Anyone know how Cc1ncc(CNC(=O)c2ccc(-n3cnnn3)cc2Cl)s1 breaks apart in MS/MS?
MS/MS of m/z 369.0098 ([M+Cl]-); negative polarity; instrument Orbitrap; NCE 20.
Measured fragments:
# high (>30%)
333.033 [C13H10ClN6OS-], 151.006
# mid (5-30%)
323.037, 111.986, 280.031, 181.061
